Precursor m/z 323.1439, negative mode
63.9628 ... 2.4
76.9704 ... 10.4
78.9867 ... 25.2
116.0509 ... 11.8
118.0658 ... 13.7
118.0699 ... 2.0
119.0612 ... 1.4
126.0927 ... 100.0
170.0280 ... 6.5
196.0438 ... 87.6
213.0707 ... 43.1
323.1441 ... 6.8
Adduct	[M-H]-
Candidate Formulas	C16H21F5O (-0.2 ppm), C16H24N2O3S (+1.3 ppm), C15H29ClO3S (-4.4 ppm); 40 CHNOPSFCl formulas within 10 ppm
Formula	C16H24N2O3S
Precursor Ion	C16H23N2O3S-
Smiles	CC(NC(=O)CC(C)C1CC1)c1ccccc1NS(C)(=O)=O
Instrument	Bruker timsTOF Pro 2
Collision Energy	40 eV
Ccs	176.5
